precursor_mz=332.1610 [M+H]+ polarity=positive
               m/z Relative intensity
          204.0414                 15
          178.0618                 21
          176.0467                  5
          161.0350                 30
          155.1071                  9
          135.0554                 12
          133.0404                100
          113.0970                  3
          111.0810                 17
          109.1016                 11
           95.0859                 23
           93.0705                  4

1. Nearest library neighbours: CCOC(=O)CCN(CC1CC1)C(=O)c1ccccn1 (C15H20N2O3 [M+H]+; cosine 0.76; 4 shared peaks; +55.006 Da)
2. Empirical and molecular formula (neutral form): C17H21N3O4
3. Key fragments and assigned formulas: 161.0350 C8H5N2O2+, 133.0404 C7H5N2O+, 95.0859 C7H11+
4. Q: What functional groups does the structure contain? amide, benzene ring
5. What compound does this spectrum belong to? 5-[2-(2-ethyloxan-4-yl)acetamido]-1,3-benzoxazole-2-carboxamide
6. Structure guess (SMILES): CCC1CC(CC(=O)Nc2ccc3oc(C(N)=O)nc3c2)CCO1
7. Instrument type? Bruker timsTOF Pro 2
8. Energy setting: 40 eV
9. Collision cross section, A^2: 188.1
